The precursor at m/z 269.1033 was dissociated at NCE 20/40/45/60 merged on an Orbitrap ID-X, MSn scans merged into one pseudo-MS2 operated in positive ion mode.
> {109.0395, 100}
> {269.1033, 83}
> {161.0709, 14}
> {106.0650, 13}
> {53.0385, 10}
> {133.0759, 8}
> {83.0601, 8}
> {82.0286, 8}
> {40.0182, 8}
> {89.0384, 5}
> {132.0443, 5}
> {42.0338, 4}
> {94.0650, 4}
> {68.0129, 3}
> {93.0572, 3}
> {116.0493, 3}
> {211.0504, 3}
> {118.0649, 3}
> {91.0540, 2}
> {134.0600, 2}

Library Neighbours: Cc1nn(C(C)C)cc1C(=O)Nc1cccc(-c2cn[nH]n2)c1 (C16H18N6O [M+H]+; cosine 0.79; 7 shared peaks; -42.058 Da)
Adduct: [M+H]+
Neutral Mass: 268.0960
Formula: C14H12N4O2
Fragments: 161.0709 C9H9N2O+, 133.0759 C8H9N2+, 109.0395 C5H5N2O+, 94.0650 C6H8N+, 83.0601 C4H7N2+, 68.0129 C3H2NO+, 42.0338 C2H4N+, 40.0182 C2H2N+
Smiles: c1c(NC(=O)c2cn[nH]c2C)cccc1-c1cnco1
